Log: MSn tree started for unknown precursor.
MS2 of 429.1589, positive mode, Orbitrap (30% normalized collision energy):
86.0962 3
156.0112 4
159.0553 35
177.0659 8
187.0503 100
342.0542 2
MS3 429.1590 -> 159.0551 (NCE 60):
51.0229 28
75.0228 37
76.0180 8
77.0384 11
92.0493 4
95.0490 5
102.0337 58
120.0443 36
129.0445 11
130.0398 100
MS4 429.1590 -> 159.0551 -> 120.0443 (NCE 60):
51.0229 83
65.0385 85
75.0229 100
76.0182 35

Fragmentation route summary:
C21H25N4O4S+ -(C12H18N2O3S)-> C9H7N2O+ -(C2HN)-> C7H6NO+
Question: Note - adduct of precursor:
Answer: [M+H]+
Question: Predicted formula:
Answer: C21H24N4O4S
Question: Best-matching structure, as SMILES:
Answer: CCCCN(C)S(=O)(=O)c1ccc(NC(=O)Cn2cnc3ccccc3c2=O)cc1
Question: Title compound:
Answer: N-{4-[butyl(methyl)sulfamoyl]phenyl}-2-(4-oxoquinazolin-3(4H)-yl)acetamide
